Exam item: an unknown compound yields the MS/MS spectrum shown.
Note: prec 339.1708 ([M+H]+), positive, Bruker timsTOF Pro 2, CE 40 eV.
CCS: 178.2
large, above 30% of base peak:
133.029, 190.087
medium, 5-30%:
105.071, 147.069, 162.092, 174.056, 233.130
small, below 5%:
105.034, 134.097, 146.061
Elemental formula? C20H22N2O3. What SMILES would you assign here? CCN(C)C(=O)c1cccc(C(=O)N2CCOc3ccccc3C2)c1. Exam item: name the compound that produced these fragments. N-ethyl-N-methyl-3-(2,3,4,5-tetrahydro-1,4-benzoxazepine-4-carbonyl)benzamide.
